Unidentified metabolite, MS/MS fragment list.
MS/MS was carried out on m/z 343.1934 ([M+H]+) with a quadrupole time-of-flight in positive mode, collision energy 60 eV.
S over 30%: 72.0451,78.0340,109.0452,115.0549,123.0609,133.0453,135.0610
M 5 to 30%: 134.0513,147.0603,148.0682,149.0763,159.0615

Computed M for [M+H]+: 343.1934 - 1.0073 = 342.1861
Accurate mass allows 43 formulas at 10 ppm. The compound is C19H23FN4O (+1.6 ppm, 10 rings plus double bonds).
Fragment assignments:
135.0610 C9H8F+, loss of C10H16N4O
133.0453 C9H6F+, loss of C10H18N4O
123.0609 C8H8F+, loss of C11H16N4O
109.0452 C7H6F+, loss of C12H18N4O; fluorobenzyl
72.0451 C3H6NO+, loss of C16H18FN3
Fragment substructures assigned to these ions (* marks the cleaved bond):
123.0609 *C(*)c1ccc(F)cc1C
109.0452 *c1ccc(F)cc1C
72.0451 *C(=O)N(C)C
Solution: 6-[4-(4-fluoro-2-methylphenyl)piperidin-1-yl]-N,N-dimethylpyridazine-3-carboxamide (C19H23FN4O), SMILES Cc1cc(F)ccc1C1CCN(c2ccc(C(=O)N(C)C)nn2)CC1.
